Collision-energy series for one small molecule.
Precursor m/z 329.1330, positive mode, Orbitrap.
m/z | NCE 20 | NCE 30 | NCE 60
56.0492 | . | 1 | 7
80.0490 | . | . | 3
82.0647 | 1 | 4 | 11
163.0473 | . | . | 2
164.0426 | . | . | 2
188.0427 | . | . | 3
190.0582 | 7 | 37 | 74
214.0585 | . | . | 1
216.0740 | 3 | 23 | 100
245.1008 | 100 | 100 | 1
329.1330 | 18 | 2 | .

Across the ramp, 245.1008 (C10H12F3N4+) is the base peak at the low end and 216.0740 (C9H9F3N3+) at the high end.
{"adduct": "[M+H]+", "fragments": "245.1008 C10H12F3N4+, 216.0740 C9H9F3N3+, 190.0582 C7H7F3N3+, 82.0647 C5H8N+", "formula": "C13H15F3N6O", "smiles": "Cc1nnc(CN2CCN(c3ccc(C(F)(F)F)nn3)CC2)o1"}
